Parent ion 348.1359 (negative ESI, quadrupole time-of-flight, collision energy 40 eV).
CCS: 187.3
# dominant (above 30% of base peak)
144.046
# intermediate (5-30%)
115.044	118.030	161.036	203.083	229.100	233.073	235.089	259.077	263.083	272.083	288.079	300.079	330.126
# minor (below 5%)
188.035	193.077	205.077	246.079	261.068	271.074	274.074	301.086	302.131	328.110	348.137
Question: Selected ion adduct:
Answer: [M-H]-
Question: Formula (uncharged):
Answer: C20H19N3O3
Question: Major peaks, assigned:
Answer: 203.083 C11H11N2O2-, 161.036 C8H5N2O2-, 144.046 C9H6NO-
Question: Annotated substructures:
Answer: amide, benzene ring
Question: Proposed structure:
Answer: n1coc(-c2ccc(C(=O)Nc3ccccc3C(=O)NCCC)cc2)c1
